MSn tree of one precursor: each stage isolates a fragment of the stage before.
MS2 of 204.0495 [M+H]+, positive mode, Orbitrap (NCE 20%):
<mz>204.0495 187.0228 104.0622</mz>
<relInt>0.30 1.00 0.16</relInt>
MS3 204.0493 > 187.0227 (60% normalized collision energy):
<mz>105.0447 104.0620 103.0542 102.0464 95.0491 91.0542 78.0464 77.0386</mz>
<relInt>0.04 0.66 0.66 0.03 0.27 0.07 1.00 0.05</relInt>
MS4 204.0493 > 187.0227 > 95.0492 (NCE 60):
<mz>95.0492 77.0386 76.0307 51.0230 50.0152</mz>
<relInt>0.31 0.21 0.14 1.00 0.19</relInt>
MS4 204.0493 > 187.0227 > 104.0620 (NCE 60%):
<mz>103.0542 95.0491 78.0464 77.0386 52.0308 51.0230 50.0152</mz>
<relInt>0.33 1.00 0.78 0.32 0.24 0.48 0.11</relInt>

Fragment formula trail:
C8H11FNO2S+ -(H3N)-> C8H8FO2S+ -(FO2S)-> C8H8+
Deduce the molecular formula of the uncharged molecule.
C8H10FNO2S
Compound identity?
4-(2-Aminoethyl)benzenesulfonyl fluoride
Assigned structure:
NCCc1ccc(S(=O)(=O)F)cc1
